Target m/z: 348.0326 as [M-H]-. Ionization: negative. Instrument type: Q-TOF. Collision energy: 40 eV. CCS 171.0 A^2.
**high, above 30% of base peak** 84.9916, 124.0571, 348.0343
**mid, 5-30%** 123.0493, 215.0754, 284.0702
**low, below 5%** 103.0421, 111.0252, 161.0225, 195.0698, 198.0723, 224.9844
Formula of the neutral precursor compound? C14H11F4NO3S. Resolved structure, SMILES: Cc1ccc(F)c(NS(=O)(=O)c2ccc(OC(F)(F)F)cc2)c1.
